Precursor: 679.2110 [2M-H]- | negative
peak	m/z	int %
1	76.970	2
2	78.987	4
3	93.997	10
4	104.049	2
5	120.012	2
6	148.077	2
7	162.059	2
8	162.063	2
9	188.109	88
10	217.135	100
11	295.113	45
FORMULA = C15H20N2O5S
SMILES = CS(=O)(=O)N1CCCC(C(=O)NC(C(=O)O)c2ccccc2)C1
INSTRUMENT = Bruker timsTOF Pro 2
COLLISION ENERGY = 60 eV
CCS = 250.8
